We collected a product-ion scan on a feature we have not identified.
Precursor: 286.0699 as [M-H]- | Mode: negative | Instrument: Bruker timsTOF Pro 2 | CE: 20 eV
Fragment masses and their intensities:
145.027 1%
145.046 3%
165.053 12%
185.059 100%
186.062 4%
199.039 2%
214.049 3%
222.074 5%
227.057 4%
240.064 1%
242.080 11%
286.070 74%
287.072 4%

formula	C13H12F3NO3
smiles	CN1C(=O)CC(C(=O)O)C1c1ccc(C(F)(F)F)cc1
